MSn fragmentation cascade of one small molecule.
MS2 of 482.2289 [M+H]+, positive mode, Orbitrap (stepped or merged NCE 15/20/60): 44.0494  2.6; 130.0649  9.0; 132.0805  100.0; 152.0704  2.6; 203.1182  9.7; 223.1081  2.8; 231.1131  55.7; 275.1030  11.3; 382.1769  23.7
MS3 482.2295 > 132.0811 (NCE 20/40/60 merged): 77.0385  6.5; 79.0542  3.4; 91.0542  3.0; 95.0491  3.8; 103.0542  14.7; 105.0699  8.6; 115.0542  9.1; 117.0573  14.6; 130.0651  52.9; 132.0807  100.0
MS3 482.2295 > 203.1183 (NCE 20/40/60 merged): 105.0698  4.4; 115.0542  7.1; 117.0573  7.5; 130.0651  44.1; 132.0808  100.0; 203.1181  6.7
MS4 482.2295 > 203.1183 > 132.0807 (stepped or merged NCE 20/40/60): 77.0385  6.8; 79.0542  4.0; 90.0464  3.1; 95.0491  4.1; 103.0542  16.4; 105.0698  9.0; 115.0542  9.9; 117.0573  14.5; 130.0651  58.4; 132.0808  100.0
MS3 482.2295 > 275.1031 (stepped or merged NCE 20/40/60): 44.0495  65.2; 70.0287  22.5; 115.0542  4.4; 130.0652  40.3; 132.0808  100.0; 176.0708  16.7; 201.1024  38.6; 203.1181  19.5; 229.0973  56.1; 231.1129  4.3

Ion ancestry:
C26H32N3O6+ -(C17H22N2O6)-> C9H10N+
C26H32N3O6+ -(C14H17NO5)-> C12H15N2O+ -(C3H5NO)-> C9H10N+
C26H32N3O6+ -(C12H17NO2)-> C14H15N2O4+
FORMULA: C26H31N3O6
CLASS: Amino acids, peptides, and analogues
SMILES: CC(NC(=O)C1Cc2ccccc2CN1C(=O)OC(C)(C)C)C(=O)Nc1ccc2c(c1)OCCO2
